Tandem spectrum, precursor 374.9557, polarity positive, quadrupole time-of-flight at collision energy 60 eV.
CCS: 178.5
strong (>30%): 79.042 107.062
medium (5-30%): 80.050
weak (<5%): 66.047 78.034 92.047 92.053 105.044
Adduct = [M+H]+
Formula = C13H12BrClN2O2S
Name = 2-bromo-5-chloro-4-methyl-N-[(pyridin-3-yl)methyl]benzene-1-sulfonamide
Smiles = Cc1cc(Br)c(S(=O)(=O)NCc2cccnc2)cc1Cl
